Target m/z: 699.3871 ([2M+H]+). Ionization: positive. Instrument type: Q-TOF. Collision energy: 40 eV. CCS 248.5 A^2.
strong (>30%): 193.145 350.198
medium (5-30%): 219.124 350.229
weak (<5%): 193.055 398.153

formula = C20H23N5O
rdbe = 12
smiles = Cc1ccc2[nH]c(C(=O)N3CCC(c4nnc5n4CCC5)CC3)cc2c1
